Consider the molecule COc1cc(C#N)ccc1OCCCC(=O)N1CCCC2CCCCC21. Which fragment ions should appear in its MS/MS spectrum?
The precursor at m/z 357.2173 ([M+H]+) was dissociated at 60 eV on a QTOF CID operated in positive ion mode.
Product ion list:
Peak m/z | norm. int. | Annotation
----- | ----- | -----
77.040 | 8 | C6H5+
79.056 | 36 | C6H7+
81.071 | 100 | C6H9+
86.061 | 39 | C4H8NO+
95.087 | 17 | C7H11+
96.082 | 5 | C6H10N+
98.061 | 8 | C5H8NO+
208.171 | 14 | C13H22NO+
